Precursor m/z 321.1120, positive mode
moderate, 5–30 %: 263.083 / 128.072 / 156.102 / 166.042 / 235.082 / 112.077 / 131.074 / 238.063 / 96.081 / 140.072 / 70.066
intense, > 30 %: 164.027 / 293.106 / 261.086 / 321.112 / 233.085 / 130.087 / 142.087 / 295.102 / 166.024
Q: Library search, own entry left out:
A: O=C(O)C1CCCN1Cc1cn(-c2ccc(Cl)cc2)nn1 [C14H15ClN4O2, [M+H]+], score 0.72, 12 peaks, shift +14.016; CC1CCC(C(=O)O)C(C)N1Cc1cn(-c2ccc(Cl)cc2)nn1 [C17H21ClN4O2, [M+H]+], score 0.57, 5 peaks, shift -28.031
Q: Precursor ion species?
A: [M+H]+
Q: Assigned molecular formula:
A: C15H17ClN4O2
Q: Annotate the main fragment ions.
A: 142.087 C7H12NO2+; 140.072 C7H10NO2+; 130.087 C6H12NO2+; 128.072 C6H10NO2+; 112.077 C6H10NO+; 96.081 C6H10N+; 70.066 C4H8N+
Q: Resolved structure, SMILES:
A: COC(=O)C1CCCN1Cc1cn(-c2ccc(Cl)cc2)nn1
Q: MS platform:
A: Bruker timsTOF Pro 2
Q: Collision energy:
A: 20 eV
Q: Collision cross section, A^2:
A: 177.4
